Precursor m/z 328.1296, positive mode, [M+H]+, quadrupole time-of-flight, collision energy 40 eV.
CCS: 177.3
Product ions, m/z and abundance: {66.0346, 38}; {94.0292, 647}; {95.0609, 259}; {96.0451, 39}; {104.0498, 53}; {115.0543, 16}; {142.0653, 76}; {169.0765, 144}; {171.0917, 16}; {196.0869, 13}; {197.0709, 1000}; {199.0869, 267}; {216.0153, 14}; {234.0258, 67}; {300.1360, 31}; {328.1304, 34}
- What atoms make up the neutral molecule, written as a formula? C17H17N3O4
- What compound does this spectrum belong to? 4-(4-methyl-2-phenylpyrimidine-5-carbonyl)morpholine-2-carboxylic acid
- Connectivity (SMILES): Cc1nc(-c2ccccc2)ncc1C(=O)N1CCOC(C(=O)O)C1
